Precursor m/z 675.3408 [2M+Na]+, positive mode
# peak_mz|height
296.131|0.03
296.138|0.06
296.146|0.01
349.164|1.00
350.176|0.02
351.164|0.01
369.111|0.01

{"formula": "C18H22N4O2", "fragments": "349.164 C18H22N4NaO2+; 296.138 C15H19N3NaO2+", "smiles": "C(COc1ccccc1C)CC(=O)Nc1cc(C)nn1CCC#N", "instrument": "Bruker timsTOF Pro 2", "collision_energy": "40 eV", "ccs": "257.2"}
